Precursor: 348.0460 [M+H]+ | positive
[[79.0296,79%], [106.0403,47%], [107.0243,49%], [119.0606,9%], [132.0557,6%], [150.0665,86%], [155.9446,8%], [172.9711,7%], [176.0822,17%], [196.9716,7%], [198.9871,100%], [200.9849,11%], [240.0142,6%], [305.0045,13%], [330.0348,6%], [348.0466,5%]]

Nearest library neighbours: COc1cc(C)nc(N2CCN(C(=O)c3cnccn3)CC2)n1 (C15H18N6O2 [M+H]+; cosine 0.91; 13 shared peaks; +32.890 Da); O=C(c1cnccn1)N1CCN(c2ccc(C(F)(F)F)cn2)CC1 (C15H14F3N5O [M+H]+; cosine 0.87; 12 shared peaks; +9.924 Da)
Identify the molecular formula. C14H14BrN5O
Which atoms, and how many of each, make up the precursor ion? C14H15BrN5O+
Q: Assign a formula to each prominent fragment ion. 305.0045 C12H10BrN4O+, 198.9871 C7H8BrN2+, 176.0822 C9H10N3O+, 150.0665 C7H8N3O+, 119.0606 C7H7N2+, 107.0243 C5H3N2O+, 106.0403 C5H4N3+, 79.0296 C4H3N2+
Groups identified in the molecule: amide, pyridine, piperazine, aryl bromide
Output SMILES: O=C(c1cnccn1)N1CCN(c2ccc(Br)cn2)CC1
Instrument: Bruker timsTOF Pro 2
Energy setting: 40 eV
CCS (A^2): 168.7
